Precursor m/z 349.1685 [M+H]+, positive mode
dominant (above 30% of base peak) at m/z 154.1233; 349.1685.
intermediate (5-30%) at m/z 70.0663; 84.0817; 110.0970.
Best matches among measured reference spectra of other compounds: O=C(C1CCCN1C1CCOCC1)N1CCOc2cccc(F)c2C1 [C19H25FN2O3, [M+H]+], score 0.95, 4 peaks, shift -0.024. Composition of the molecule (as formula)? C19H25ClN2O2. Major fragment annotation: 154.1233 C9H16NO+, 110.0970 C7H12N+, 84.0817 C5H10N+, 70.0663 C4H8N+. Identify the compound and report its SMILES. O=C(NC1CC1c1ccc(Cl)cc1)C1CCCN1C1CCOCC1. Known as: N-[(1R,2S)-2-(4-chlorophenyl)cyclopropyl]-1-(oxan-4-yl)pyrrolidine-2-carboxamide. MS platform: Bruker timsTOF Pro 2. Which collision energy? stepped 20/40/60 eV. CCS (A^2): 193.2.
